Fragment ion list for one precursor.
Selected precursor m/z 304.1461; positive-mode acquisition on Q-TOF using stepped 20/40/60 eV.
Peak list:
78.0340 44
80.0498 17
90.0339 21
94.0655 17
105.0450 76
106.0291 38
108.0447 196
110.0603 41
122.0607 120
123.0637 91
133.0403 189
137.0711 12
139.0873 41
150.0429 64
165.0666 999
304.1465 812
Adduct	[M+H]+
Fragments	165.0666 C8H9N2O2+; 150.0429 C7H6N2O2+; 108.0447 C6H6NO+; 105.0450 C6H5N2+; 78.0340 C5H4N+
Formula	C16H18FN3O2
Rdbe	9
Groups	methoxy, urea, benzene ring, pyridine, aryl fluoride
Smiles	COc1ccc(CNC(=O)NCCc2cccc(F)c2)cn1
